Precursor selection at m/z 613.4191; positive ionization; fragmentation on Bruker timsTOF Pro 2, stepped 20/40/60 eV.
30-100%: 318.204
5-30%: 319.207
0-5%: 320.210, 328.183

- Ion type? [2M+Na]+
- Proposed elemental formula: C17H29NO3
- Ion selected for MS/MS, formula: C34H58N2NaO6+
- Fragment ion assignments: 318.204 C17H29NNaO3+
